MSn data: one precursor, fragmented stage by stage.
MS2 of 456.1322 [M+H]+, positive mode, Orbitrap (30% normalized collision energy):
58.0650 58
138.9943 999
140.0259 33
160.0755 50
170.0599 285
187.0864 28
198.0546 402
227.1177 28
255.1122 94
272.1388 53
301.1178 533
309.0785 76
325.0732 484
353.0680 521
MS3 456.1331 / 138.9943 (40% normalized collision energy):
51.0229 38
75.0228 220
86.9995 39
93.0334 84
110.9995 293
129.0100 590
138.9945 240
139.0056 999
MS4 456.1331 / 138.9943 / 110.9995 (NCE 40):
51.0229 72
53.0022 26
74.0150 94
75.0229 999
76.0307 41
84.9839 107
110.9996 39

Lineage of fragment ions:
C23H23ClN3O5+, minus C16H19N3O4 gives C7H4ClO+, minus CO gives C6H4Cl+
Which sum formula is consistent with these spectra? C23H22ClN3O5. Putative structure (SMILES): CCC(NC(=O)C(Cc1cc(=O)[nH]c2ccccc12)NC(=O)c1ccc(Cl)cc1)C(=O)O.
